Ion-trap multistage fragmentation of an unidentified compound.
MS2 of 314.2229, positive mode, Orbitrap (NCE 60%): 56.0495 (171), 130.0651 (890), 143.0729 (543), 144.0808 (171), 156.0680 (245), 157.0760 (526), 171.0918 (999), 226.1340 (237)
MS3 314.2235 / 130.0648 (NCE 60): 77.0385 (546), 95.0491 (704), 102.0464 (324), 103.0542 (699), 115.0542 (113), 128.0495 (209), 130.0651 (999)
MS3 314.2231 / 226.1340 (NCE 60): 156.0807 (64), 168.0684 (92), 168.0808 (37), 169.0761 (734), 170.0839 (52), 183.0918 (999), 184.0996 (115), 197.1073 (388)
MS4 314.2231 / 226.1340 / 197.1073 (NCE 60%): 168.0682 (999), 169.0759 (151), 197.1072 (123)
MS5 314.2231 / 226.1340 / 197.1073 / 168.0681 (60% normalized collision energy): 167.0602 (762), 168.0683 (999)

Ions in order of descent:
C19H28N3O+, minus C10H20N2O gives C9H8N+
C19H28N3O+, minus C5H12O gives C14H16N3+, minus CH3N gives C13H13N2+, minus C2H5 gives C11H8N2+
{"adduct": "[M+H]+", "formula": "C19H27N3O", "smiles": "CC(C)(C)C(O)CN1CCN(c2ccnc3ccccc23)CC1"}
